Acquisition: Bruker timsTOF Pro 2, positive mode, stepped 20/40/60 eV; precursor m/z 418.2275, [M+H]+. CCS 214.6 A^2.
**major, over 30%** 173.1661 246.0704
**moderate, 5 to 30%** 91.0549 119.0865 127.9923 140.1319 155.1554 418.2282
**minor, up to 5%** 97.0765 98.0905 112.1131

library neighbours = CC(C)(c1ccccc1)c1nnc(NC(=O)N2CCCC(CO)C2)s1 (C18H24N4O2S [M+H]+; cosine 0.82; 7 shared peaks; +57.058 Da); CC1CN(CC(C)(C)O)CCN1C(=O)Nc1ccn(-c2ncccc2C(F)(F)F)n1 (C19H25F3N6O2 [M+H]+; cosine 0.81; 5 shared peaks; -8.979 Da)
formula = C21H31N5O2S
smiles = CC1CN(CC(C)(C)O)CCN1C(=O)Nc1nnc(C(C)(C)c2ccccc2)s1
